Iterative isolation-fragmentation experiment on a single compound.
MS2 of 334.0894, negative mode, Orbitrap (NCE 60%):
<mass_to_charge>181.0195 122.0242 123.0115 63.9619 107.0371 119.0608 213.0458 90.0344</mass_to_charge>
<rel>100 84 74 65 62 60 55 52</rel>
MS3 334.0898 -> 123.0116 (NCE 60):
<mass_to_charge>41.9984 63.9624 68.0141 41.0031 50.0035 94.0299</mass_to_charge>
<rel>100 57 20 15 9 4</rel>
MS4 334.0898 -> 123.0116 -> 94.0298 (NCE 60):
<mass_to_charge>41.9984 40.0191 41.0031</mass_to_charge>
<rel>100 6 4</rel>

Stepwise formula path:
C12H20N3O4S2- -(C9H13N3OS)-> C3H7O3S-
- The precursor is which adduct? [M-H]-
- Molecular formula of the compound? C12H21N3O4S2
- Can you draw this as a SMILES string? CN=S(=O)(c1ccc(NS(=O)(=O)CCOC)cc1)N(C)C
